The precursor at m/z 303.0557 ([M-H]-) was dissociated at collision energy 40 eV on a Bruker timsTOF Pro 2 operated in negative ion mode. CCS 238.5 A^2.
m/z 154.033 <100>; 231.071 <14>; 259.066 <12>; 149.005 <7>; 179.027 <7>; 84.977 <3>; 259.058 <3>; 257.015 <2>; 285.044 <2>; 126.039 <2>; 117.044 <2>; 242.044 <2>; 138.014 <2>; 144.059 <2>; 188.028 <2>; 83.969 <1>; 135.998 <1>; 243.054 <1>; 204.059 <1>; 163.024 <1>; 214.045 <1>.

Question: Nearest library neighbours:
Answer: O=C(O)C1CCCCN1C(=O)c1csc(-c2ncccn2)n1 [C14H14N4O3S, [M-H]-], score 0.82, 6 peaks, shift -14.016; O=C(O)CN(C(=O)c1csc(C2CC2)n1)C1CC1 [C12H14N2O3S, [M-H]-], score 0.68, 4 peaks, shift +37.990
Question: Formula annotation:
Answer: C13H12N4O3S
Question: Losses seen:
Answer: CO2 (carbon dioxide) to 259.066
Question: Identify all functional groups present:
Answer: carboxylic acid; amide; pyrrolidine; thiazole
Question: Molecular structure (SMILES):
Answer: O=C(O)C1CCCN1C(=O)c1csc(-c2cnccn2)n1
